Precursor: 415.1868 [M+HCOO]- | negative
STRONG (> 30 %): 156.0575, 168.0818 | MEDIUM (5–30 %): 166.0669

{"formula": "C21H26N2O4", "groups": "amide; methoxy; benzene ring; pyrrolidine", "smiles": "COc1ccc2ccccc2c1CCNC(=O)C1CC(OC)CN1C(C)=O", "name": "(2R,4S)-1-acetyl-4-methoxy-N-[2-(2-methoxynaphthalen-1-yl)ethyl]pyrrolidine-2-carboxamide", "instrument": "Bruker timsTOF Pro 2", "collision_energy": "60 eV", "ccs": "198.1"}
